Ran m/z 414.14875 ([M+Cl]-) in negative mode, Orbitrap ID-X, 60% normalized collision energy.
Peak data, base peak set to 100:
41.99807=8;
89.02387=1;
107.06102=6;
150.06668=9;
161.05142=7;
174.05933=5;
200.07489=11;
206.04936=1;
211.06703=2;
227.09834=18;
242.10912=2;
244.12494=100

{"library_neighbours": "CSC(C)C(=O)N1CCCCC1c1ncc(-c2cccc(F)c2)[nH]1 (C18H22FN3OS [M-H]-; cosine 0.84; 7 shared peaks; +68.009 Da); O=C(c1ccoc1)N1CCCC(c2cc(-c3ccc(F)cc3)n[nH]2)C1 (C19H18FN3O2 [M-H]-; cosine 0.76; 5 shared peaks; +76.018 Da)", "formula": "C21H22FN5O", "precursor_ion": "C21H22ClFN5O-", "fragments": "244.12494 C14H15FN3-, 227.09834 C14H12FN2-, 200.07489 C12H9FN2-", "diagnostic_ions": "41.99807 = cyanate", "smiles": "O=C(CCc1cncnc1)N1CCCCC1c1ncc(-c2cccc(F)c2)[nH]1"}
